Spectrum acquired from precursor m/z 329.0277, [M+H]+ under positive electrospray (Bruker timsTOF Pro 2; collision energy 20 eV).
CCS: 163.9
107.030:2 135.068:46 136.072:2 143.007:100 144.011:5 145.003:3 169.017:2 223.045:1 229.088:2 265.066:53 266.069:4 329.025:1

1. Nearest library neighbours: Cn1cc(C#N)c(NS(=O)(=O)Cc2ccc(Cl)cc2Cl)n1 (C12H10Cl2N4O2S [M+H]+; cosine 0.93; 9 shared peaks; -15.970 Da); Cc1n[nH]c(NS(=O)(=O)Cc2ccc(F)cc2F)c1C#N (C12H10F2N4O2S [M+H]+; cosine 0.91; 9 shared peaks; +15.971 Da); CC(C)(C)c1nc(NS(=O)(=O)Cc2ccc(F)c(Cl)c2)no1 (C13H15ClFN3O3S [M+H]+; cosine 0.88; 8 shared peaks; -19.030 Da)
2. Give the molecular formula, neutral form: C12H10ClFN4O2S
3. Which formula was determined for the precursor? C12H11ClFN4O2S+
4. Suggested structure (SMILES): Cn1cc(C#N)c(NS(=O)(=O)Cc2ccc(Cl)c(F)c2)n1
